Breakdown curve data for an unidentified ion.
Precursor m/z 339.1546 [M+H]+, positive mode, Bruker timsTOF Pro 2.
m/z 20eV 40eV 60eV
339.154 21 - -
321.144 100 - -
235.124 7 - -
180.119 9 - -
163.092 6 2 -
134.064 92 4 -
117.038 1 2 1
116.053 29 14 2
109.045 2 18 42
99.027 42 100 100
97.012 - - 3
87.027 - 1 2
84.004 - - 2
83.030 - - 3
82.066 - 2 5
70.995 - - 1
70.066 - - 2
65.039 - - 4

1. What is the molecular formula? C17H23FN2O2S
2. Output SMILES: O=C(NCC1(O)CCSC1)NCC1(c2ccc(F)cc2)CCC1
